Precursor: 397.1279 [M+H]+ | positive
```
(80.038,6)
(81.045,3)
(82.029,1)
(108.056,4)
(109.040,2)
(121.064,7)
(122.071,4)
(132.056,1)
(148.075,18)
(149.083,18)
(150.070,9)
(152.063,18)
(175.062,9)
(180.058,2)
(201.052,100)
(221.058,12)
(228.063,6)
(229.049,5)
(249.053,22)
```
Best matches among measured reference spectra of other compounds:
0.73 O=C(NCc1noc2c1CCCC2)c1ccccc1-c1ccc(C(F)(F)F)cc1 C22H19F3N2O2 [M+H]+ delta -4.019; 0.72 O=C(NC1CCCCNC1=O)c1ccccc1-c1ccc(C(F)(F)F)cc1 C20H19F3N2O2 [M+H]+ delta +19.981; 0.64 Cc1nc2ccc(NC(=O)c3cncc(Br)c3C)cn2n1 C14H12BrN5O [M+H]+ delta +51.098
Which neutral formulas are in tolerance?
C10H20F4N6O4S (+0.8 ppm), C21H15F3N4O (+2.1 ppm), C12H17N10O4P (+8.7 ppm); 175 CHNOPSFCl formulas within 10 ppm
Write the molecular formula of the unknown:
C21H15F3N4O
Degree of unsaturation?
15
Which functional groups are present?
amide; benzene ring; pyridine; trifluoromethyl
Inferred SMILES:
Cc1nc2ccc(NC(=O)c3ccccc3-c3ccc(C(F)(F)F)cc3)cn2n1
What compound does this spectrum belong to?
N-{2-methyl-[1,2,4]triazolo[1,5-a]pyridin-6-yl}-4'-(trifluoromethyl)-[1,1'-biphenyl]-2-carboxamide
Instrument:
Bruker timsTOF Pro 2
CE:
60 eV
CCS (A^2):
188.2
